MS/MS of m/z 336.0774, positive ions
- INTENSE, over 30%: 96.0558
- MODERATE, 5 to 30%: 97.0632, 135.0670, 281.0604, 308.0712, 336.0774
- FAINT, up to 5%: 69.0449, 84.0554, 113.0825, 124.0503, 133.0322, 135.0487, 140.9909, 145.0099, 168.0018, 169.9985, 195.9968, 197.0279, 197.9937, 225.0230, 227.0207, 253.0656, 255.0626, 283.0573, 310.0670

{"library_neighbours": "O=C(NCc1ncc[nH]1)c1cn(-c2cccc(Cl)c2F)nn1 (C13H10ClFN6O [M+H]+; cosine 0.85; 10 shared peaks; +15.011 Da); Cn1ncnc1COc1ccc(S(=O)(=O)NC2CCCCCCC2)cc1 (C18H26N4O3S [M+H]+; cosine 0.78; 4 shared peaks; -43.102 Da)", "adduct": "[M+H]+", "neutral_mass": "335.0698", "formula": "C13H11ClFN7O", "fragments": "124.0503 C5H6N3O+, 96.0558 C4H6N3+", "smiles": "Cn1ncnc1CNC(=O)c1cn(-c2cccc(Cl)c2F)nn1", "name": "1-(3-chloro-2-fluorophenyl)-N-[(1-methyl-1H-1,2,4-triazol-5-yl)methyl]-1H-1,2,3-triazole-4-carboxamide", "instrument": "Bruker timsTOF Pro 2", "collision_energy": "stepped 20/40/60 eV", "ccs": "179.3"}
